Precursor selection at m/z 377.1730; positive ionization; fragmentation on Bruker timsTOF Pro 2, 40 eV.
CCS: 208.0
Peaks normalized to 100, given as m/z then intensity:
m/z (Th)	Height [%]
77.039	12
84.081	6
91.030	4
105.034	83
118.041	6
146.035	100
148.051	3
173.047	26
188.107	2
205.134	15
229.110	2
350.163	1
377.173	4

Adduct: [M+H]+
Neutral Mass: 376.1648
Precursor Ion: C20H21N6O2+
Fragments: 205.134 C12H17N2O+; 173.047 C8H5N4O+; 105.034 C7H5O+
Diagnostic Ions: 105.034 = benzoyl, 84.081 = tetrahydropyridinium (piperidine type), 77.039 = phenyl
Formula: C20H20N6O2
Rdbe: 14
Groups: amide, benzene ring, pyridine, piperidine
Smiles: O=C(c1ccc(-n2cncn2)nc1)N1CCC(NC(=O)c2ccccc2)CC1
